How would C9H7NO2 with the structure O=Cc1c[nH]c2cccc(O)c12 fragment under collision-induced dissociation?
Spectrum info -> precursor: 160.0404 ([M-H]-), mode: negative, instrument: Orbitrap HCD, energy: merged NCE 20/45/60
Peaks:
<peaks>
- 102.0346 / 74
- 104.0502 / 55
- 131.0374 / 175
- 132.0451 / 396
- 148.0402 / 171
- 158.0245 / 86
- 160.0401 / 1000
</peaks>
